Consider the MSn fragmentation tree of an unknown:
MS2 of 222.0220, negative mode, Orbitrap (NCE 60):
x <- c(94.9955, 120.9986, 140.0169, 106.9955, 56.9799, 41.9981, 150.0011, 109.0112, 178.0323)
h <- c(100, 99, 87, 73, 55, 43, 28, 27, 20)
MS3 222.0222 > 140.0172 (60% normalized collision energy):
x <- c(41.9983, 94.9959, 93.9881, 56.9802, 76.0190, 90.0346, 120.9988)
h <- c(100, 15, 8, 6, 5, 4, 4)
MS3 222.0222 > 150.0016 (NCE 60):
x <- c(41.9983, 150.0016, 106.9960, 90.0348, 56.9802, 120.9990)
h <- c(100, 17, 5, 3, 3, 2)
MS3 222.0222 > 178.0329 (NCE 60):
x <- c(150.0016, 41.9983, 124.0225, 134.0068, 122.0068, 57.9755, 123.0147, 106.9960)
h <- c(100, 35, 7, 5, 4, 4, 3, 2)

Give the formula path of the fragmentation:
C10H8NO3S- -(C4H2O2)-> C6H6NOS-
C10H8NO3S- -(C3H4O2)-> C7H4NOS-
C10H8NO3S- -(CO2)-> C9H8NOS-
Identify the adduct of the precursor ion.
[M-H]-
Which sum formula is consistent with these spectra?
C10H9NO3S
Any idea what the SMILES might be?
O=C1CCSc2ccc(C(=O)O)cc2N1
